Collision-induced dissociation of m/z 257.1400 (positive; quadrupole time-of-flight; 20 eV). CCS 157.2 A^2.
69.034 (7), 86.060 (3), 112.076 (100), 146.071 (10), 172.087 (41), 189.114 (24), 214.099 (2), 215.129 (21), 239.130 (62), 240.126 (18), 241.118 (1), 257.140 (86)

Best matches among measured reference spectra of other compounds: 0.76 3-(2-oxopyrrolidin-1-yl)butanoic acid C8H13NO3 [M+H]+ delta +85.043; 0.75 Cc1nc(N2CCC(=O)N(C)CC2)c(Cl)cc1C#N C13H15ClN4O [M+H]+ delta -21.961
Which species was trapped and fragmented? [M+H]+
Neutral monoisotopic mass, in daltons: 256.1324
What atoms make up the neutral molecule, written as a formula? C14H16N4O
Which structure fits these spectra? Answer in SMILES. CC1CC(=O)NCCN1c1cnc2ccccc2n1
